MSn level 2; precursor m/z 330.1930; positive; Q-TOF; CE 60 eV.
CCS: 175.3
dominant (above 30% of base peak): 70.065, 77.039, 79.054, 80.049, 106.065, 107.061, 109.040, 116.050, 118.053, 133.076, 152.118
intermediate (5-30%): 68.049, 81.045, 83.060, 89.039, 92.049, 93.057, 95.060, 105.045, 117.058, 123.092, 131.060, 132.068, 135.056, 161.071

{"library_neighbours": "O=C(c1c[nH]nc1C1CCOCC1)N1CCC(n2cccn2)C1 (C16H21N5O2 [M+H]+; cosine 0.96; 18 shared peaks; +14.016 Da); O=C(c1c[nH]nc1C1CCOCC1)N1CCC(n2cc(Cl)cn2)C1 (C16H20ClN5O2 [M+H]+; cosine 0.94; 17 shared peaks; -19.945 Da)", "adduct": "[M+H]+", "formula": "C17H23N5O2", "smiles": "Cc1cnn(C2CCN(C(=O)c3c[nH]nc3C3CCOCC3)C2)c1"}
